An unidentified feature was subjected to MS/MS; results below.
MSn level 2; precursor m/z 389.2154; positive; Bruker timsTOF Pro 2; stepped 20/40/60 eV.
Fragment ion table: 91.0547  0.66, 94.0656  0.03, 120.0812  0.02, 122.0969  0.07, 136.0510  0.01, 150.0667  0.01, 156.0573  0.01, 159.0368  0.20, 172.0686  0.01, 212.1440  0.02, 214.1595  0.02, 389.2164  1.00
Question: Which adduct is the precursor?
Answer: [M+H]+
Question: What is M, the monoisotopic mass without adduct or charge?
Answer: 388.2075
Question: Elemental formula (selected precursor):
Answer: C21H27F2N4O+
Question: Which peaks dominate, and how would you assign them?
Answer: 159.0368 C6H5F2N2O+; 122.0969 C8H12N+; 91.0547 C7H7+
Question: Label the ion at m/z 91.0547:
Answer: C7H7+
Question: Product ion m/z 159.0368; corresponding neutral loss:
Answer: C15H22N2
Question: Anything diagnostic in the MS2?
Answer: 91.0547 = benzyl/tropylium
Question: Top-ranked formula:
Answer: C21H26F2N4O
Question: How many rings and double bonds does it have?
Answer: 10
Question: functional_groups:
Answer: amide, tertiary amine, benzene ring, pyrrolidine, pyrazole
Question: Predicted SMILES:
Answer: Cn1cc(C(=O)NCC2CN(Cc3ccccc3)CC23CCC3)c(C(F)F)n1
